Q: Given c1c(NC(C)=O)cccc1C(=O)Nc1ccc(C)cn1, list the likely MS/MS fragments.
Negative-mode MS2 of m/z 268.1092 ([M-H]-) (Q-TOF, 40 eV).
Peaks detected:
[92.051, 100%] "C6H6N-"
[107.061, 9%] "C6H7N2-"
[117.046, 7%] "C7H5N2-"
[133.041, 35%] "C7H5N2O-"
[134.061, 94%] "C8H8NO-"
[181.076, 15%] "C12H9N2-"
[183.094, 25%] "C12H11N2-"
[224.084, 12%] "C13H10N3O-"
[226.098, 11%] "C13H12N3O-"
[226.104, 7%]
[226.111, 3%]
